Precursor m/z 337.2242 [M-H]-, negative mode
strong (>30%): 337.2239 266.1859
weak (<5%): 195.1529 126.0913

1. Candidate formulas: C17H30N4O3 (-0.9 ppm), C13H26N10O (+7.0 ppm), C15H27FN8 (-8.3 ppm), C17H30F4N2 (-9.0 ppm); 18 CHNOPSFCl formulas within 10 ppm
2. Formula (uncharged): C17H30N4O3
3. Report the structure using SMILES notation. CCNC(=O)NC(=O)C(C)N1CCN(C(=O)C2CCCCC2)CC1
4. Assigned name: 1-[2-(4-cyclohexanecarbonylpiperazin-1-yl)propanoyl]-3-ethylurea
5. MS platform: Bruker timsTOF Pro 2
6. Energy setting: 20 eV
7. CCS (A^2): 194.0
